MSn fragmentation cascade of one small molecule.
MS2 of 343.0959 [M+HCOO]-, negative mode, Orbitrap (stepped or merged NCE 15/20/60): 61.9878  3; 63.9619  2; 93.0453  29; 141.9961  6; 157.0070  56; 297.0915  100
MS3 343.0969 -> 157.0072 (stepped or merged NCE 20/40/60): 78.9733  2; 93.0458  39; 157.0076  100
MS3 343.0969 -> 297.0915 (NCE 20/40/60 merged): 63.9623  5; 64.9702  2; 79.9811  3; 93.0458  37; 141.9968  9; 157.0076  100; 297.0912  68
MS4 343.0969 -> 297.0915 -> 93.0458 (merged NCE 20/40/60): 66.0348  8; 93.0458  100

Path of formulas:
C14H19N2O6S- -(C9H14O4)-> C5H5N2O2S-
C14H19N2O6S- -(CH2O2)-> C13H17N2O4S-
FORMULA: C13H18N2O4S
SMILES: C1CC(CNS(=O)(=O)c2cccnc2)CCC1C(=O)O
